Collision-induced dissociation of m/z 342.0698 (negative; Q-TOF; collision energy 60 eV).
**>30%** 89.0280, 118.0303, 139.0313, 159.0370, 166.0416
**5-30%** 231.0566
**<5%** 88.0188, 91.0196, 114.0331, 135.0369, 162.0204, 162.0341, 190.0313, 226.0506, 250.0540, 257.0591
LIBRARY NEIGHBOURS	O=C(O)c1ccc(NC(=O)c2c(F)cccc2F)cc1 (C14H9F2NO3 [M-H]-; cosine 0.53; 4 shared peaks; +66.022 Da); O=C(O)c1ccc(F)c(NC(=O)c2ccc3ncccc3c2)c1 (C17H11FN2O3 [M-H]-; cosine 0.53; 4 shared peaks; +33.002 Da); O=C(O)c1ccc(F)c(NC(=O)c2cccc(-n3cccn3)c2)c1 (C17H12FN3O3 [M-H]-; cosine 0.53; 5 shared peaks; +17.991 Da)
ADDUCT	[M-H]-
FORMULA	C17H11F2N3O3
FRAGMENTS	166.0416 C10H4N3-, 162.0204 C8H4NO3-, 118.0303 C7H4NO-
GROUPS	carboxylic acid, amide, benzene ring, pyrazole, aryl fluoride
SMILES	O=C(O)c1ccc(F)c(NC(=O)c2ccc(-n3cccn3)c(F)c2)c1
